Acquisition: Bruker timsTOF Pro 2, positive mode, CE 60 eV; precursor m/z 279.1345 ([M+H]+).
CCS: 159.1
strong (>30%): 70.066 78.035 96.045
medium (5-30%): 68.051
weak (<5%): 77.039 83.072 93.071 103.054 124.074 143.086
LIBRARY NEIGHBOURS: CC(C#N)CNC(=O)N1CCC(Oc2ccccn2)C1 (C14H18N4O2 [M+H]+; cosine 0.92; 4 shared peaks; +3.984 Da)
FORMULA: C14H18N2O4
GROUPS: amide; alcohol; pyridine; pyrrolidine
SMILES: C1(O)(C(=O)N2CCC(Oc3ccccn3)C2)CCOC1
